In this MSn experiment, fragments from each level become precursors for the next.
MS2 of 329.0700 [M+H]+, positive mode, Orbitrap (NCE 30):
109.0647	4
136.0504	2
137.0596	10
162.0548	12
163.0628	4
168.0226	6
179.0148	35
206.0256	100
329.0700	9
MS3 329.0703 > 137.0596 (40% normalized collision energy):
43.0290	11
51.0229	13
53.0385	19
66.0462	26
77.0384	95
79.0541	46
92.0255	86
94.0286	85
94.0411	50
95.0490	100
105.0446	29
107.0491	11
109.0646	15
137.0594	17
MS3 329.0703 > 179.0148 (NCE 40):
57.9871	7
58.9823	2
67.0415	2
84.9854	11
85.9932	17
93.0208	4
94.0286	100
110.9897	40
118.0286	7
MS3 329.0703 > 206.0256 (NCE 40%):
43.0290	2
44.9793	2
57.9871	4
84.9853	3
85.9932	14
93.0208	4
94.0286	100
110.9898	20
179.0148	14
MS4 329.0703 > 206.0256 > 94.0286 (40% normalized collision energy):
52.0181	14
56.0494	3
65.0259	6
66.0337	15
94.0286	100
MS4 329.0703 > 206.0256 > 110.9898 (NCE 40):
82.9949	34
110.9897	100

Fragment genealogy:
C15H13N4O3S+ -(C7H4N4OS)-> C8H9O2+
C15H13N4O3S+ -(C7H7O2)-> C8H6N4OS+
Molecular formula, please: C15H12N4O3S. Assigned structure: COc1cccc(OCc2nn3c(-c4ccco4)nnc3s2)c1.
